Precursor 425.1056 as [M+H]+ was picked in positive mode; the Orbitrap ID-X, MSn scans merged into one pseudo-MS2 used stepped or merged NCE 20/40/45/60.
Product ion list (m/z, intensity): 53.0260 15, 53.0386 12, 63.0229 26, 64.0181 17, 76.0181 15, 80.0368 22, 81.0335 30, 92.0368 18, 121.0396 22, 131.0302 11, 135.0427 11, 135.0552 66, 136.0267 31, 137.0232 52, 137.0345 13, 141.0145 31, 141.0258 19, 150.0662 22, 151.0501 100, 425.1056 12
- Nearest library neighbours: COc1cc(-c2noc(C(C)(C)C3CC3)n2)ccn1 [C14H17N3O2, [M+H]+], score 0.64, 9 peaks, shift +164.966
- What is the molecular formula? C21H14F2N4O4
- What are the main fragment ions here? 141.0145 C7H3F2O+, 135.0552 C7H7N2O+, 63.0229 C5H3+
- Annotation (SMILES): COc1ccc(-c2noc(-c3ccc(NC(=O)c4cc(F)cc(F)c4)cc3O)n2)cn1
